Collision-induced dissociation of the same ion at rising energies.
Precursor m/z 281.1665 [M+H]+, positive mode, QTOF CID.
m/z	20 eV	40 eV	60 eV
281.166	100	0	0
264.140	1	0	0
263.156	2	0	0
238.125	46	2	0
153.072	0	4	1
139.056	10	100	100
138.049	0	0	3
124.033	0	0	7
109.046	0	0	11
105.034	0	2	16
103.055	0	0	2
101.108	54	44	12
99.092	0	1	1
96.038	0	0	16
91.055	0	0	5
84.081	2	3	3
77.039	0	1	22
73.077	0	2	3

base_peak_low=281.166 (C15H22FN2O2+); base_peak_high=139.056 (C8H8FO+)
{"fragments": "238.125 C13H17FNO2+; 139.056 C8H8FO+; 109.046 C7H6F+; 101.108 C5H13N2+; 96.038 C6H5F+", "formula": "C15H21FN2O2", "smiles": "COc1ccc(CCC(=O)N2CCCNCC2)cc1F"}
